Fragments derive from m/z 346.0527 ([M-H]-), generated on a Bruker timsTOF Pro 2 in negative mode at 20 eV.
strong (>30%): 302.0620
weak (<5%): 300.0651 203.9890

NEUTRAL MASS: 347.0594
FORMULA: C14H18ClNO5S
PRECURSOR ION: C14H17ClNO5S-
FRAGMENTS: 302.0620 C13H17ClNO3S-
SMILES: CN(C1CC(OCC)C1)S(=O)(=O)c1ccc(C(=O)O)c(Cl)c1
